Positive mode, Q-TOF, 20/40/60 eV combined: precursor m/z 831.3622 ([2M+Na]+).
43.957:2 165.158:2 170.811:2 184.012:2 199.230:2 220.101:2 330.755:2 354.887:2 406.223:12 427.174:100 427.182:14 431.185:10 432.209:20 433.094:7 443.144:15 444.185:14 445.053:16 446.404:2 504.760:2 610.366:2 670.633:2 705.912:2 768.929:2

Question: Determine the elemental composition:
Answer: C23H24N4O3
Question: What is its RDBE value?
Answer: 14
Question: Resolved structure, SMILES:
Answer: O=C(Cc1noc(C2CC(=O)N(Cc3ccccc3)C2)n1)NCCc1ccccc1
